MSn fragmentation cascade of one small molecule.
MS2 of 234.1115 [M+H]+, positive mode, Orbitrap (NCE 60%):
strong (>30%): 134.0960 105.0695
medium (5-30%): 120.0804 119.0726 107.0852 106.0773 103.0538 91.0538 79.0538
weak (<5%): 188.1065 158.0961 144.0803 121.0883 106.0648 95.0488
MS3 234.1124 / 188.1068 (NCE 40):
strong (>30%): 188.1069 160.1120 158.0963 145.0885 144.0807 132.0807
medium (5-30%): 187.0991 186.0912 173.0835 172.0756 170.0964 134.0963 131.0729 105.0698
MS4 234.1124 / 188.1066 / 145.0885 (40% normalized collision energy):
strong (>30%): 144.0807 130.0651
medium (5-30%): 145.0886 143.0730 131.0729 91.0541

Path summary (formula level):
C13H16NO3+, minus CH2O2 gives C12H14NO+, minus C2H3O gives C10H11N+
Formula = C13H15NO3
Smiles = Cc1cccc(N2CC(C(=O)O)CC2=O)c1C
